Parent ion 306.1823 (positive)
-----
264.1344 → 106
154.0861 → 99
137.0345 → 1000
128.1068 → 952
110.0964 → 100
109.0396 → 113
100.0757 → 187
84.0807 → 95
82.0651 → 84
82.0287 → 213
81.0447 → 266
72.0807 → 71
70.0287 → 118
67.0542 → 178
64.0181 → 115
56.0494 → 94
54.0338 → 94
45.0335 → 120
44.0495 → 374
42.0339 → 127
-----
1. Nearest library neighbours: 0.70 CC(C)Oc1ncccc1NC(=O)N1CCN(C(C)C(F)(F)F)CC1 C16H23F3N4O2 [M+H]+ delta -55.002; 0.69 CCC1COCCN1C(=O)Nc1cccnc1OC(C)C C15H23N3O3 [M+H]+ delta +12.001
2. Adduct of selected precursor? [M+H]+
3. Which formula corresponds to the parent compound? C16H23N3O3
4. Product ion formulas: 137.0345 C6H5N2O2+, 128.1068 C7H14NO+, 100.0757 C5H10NO+, 82.0287 C4H4NO+, 81.0447 C4H5N2+, 67.0542 C5H7+, 44.0495 C2H6N+, 42.0339 C2H4N+
5. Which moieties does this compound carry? urea, pyridine
6. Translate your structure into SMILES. CC(C)Oc1ncccc1NC(=O)N1CCOCC2(CC2)C1
7. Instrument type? Orbitrap ID-X, MSn scans merged into one pseudo-MS2
8. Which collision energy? merged NCE 15/20/40/60
